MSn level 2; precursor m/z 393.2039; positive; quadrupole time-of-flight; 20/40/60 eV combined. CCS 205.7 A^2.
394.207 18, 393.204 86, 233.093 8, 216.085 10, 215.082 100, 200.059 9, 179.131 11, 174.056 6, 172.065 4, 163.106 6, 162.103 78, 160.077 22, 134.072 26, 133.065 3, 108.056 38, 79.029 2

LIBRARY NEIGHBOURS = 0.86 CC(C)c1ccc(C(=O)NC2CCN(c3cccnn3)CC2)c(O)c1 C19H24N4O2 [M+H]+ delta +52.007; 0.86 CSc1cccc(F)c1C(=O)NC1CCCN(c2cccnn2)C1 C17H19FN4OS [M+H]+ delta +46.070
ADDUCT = [M+H]+
FORMULA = C21H24N6O2
SMILES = COc1cccc(-c2nc(C(=O)NC3CCN(c4ncccn4)CC3)c(C)[nH]2)c1
